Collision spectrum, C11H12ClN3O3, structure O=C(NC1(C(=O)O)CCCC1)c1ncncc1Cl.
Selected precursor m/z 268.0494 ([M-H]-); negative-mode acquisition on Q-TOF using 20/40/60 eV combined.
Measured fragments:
tall (above 30% of base peak): [188.0830 [C10H10N3O-]]
medium (5-30%): [112.9910 [C4H2ClN2-],268.0485 [C11H11ClN3O3-],159.0437,196.0647 [C9H11ClN3-],160.0512 [C8H6N3O-],224.0597 [C10H11ClN3O-],160.0878 [C9H10N3-]]
